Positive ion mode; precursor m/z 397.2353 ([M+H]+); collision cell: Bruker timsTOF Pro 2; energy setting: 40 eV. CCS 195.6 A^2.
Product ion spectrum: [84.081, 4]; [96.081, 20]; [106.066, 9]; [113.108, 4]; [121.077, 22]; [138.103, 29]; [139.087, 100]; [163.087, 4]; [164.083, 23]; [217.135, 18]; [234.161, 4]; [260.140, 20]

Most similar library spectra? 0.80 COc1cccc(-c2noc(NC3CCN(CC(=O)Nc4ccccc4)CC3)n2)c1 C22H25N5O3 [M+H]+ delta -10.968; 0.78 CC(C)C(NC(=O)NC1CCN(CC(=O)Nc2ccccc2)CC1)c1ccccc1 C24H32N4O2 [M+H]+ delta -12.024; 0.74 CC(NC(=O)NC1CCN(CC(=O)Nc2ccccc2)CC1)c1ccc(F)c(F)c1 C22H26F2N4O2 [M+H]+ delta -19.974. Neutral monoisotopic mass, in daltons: 396.2274. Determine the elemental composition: C21H28N6O2. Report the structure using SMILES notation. C1(NC(=O)NC2CCN(CC(=O)Nc3ccccc3)CC2)CCc2[nH]cnc2C1.
